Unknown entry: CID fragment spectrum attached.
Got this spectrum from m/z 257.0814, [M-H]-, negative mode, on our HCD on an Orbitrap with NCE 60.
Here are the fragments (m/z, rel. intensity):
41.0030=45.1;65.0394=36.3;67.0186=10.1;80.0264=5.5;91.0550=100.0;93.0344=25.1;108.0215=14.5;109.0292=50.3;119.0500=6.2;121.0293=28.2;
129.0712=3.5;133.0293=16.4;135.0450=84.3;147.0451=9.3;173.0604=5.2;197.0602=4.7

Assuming [M-H]-, subtracting the adduct gives 257.0814 + 1.0073 = 258.0887 Da for the neutral.
For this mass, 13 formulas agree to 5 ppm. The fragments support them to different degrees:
C10H15ClN4O2 +1.3 ppm, 100%
C9H15N4O3P +1.9 ppm, 100%
C15H14O4 -2.1 ppm, 100%
Parsimony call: C15H14O4 (-2.1 ppm, RDBE 9) beats C10H15ClN4O2, which covers the fragments equally but needs more heteroatom kinds.
Key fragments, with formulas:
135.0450 C8H7O2-, loss of C7H6O2
121.0293 C7H5O2-, loss of C8H8O2
109.0292 C6H5O2-, loss of C9H8O2
93.0344 C6H5O-, loss of C9H8O3
91.0550 C7H7-, loss of C8H6O4
65.0394 C5H5-, loss of C10H8O4
41.0030 C2HO-, loss of C13H12O3
Substructure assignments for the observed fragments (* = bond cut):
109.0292 *c1ccc(O)cc1O
Natural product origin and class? Shikimates and Phenylpropanoids; Isoflavonoids; Isoflavanones
Spectrum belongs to Demethylvestitol, (R)- (C15H14O4); structure given as c1c(O)ccc2c1OCC(c1ccc(O)cc1O)C2.
